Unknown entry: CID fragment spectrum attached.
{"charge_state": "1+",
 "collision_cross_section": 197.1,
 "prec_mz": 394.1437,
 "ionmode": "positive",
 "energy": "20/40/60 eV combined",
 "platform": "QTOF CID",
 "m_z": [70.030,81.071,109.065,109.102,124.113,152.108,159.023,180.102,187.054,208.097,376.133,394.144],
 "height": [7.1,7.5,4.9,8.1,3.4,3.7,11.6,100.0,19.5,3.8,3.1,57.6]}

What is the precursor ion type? [M+H]+. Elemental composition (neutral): C18H23N3O5S. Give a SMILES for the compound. CCOC(=O)c1sc(NC(=O)C(C)N2C(=O)C3CCCCC3C2=O)nc1C.
